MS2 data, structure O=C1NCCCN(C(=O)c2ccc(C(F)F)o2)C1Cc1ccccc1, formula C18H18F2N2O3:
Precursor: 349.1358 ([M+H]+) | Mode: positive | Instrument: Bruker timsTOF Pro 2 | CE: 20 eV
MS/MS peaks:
134.097:13% 174.037:4% 202.068:71% 284.107:4% 301.135:4% 321.141:100% 329.130:21% 349.136:8%
Ion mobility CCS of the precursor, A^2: 175.9
